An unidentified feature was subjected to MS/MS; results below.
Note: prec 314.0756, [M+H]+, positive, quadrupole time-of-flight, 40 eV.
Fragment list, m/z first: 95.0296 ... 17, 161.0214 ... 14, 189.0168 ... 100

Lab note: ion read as [M+H]+, so M = 314.0756 - 1.0073 = 313.0683 Da.
Neutral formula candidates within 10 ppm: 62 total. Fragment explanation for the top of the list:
C10H11F4N3O4 -0.8 ppm, 100%
C14H14F2NO3P +1.2 ppm, 100%
C8H16FN5O3S2 +1.5 ppm, 100%
C13H10F3N3O3 +2.9 ppm, 100%
C9H9F2N9S +4.3 ppm, 100%
In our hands C13H10F3N3O3 and C10H11F4N3O4 covered the product ions equally; we went with C13H10F3N3O3 (+2.9 ppm, RDBE 9).
Which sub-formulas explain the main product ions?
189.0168 C8H4F3O2+, loss of C5H7N3O
161.0214 C7H4F3O+, loss of C6H7N3O2
Fragments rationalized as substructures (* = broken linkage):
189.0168 *C(=O)c1ccc(OC(F)(F)F)cc1
161.0214 *c1ccc(OC(F)(F)F)cc1
The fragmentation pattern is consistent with Cc1cc(NC(=O)c2ccc(OC(F)(F)F)cc2)nc(=O)[nH]1, formula C13H10F3N3O3.
